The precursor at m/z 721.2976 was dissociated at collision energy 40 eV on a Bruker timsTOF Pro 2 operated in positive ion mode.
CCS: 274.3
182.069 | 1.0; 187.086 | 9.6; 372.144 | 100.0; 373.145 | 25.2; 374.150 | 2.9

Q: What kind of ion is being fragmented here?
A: [2M+Na]+
Q: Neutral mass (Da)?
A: 349.1539
Q: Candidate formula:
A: C19H19N5O2
Q: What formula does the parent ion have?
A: C38H38N10NaO4+
Q: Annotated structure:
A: O=C(CCNC(=O)Nc1ccn(-c2ccccc2)n1)Nc1ccccc1
